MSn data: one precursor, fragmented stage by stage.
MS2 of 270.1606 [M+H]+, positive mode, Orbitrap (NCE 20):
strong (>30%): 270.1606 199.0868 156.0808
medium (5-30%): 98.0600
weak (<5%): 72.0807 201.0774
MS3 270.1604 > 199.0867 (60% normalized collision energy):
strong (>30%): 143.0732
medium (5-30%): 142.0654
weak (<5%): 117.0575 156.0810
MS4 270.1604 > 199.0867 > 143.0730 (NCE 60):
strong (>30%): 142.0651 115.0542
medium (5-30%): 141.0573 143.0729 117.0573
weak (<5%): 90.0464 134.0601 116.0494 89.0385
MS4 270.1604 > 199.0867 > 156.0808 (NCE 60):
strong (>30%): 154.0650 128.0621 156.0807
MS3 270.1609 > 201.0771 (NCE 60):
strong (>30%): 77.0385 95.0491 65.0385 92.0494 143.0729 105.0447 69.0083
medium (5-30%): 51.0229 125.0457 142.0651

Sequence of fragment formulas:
C16H20N3O+ -(C4H9N)-> C12H11N2O+ -(C2H2NO)-> C10H9N+
C16H20N3O+ -(C4H9N)-> C12H11N2O+ -(CHNO)-> C11H10N+
formula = C16H19N3O
smiles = c12ccc(CCNC(=O)N3CCCC3)cc1cccn2
